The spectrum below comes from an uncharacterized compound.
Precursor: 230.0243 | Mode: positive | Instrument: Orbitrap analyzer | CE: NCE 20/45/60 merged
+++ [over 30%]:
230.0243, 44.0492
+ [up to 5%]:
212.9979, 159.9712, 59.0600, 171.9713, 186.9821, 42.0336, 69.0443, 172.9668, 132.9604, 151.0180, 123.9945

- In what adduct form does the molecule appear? [M+H]+
- Monoisotopic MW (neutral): 229.0174
- For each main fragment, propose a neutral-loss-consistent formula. 212.9979 C9H7Cl2N2+, 159.9712 C6H4Cl2N+, 44.0492 C2H6N+
- Note: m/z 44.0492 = C2H6N+
- What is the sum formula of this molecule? C9H9Cl2N3
- RDBE: 6
- Ontology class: Benzenoids > Benzene and substituted derivatives > Halobenzenes
- Write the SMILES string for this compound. Clc1cccc(Cl)c1NC1=NCCN1
- Compound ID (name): clonidine
